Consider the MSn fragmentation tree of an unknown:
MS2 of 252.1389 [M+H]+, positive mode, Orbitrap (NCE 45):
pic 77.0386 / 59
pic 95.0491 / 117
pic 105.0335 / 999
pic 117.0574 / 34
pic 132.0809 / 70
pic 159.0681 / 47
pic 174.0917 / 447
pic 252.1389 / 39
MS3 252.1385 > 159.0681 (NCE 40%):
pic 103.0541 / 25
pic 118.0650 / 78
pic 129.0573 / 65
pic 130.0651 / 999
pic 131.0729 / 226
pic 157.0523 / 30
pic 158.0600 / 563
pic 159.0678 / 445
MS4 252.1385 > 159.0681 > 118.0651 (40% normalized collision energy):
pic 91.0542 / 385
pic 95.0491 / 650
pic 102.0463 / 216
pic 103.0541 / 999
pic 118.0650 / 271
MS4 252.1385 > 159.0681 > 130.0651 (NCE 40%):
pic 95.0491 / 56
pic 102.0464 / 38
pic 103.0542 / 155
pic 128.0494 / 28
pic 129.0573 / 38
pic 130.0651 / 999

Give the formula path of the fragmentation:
C17H18NO+ -(C7H9)-> C10H9NO+ -(C2HO)-> C8H8N+
C17H18NO+ -(C7H9)-> C10H9NO+ -(CHO)-> C9H8N+
1. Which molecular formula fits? C17H17NO
2. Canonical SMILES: Cc1ccc(C)c(NC=CC(=O)c2ccccc2)c1
